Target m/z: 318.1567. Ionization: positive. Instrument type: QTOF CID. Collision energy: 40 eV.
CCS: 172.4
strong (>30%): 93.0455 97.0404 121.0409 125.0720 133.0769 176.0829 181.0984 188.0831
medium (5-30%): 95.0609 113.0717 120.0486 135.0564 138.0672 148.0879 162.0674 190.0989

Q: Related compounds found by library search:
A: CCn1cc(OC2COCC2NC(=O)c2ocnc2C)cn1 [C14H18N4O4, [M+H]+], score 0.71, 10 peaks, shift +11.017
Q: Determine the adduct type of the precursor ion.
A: [M+H]+
Q: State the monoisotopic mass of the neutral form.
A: 317.1488
Q: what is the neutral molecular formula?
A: C15H19N5O3
Q: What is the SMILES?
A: N(C(=O)c1ccc(C)nn1)C1COCC1Oc1cnn(CC)c1
